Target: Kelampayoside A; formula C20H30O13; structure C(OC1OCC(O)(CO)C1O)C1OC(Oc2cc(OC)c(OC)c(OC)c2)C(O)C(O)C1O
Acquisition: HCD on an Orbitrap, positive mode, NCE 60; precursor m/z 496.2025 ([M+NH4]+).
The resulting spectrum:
intense, > 30 % | 125.0598 [C7H9O2+], 153.0549 [C8H9O3+], 154.0626 [C8H10O3+], 185.0814 [C9H13O4+]
moderate, 5–30 % | 57.0334 [C3H5O+], 69.0334 [C4H5O+], 85.0284 [C4H5O2+], 87.0440 [C4H7O2+], 97.0284 [C5H5O2+], 167.0708 [C9H11O3+], 170.0579 [C8H10O4+], 178.0630 [C10H10O3+], 182.0581 [C9H10O4+], 194.0579 [C10H10O4+]
faint, ≤ 5 % | 110.0363 [C6H6O2+], 115.0391 [C5H7O3+], 139.0393 [C7H7O3+], 166.0630 [C9H10O3+], 181.0864 [C10H13O3+], 197.0814 [C10H13O4+]
